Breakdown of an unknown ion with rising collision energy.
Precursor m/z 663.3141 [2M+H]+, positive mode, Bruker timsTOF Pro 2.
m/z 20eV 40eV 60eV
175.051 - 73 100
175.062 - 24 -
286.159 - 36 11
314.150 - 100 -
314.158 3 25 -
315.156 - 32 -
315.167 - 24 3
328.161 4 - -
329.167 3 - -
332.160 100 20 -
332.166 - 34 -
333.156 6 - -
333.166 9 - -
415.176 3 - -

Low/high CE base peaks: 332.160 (C17H22N3O4+) / 175.051 (C9H7N2O2+).
1. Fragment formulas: 332.160 C17H22N3O4+, 314.150 C17H20N3O3+, 175.051 C9H7N2O2+
2. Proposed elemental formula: C17H21N3O4
3. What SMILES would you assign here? Cn1c(=O)[nH]c2ccc(C(=O)NCC3(C(=O)O)CCCCC3)cc21
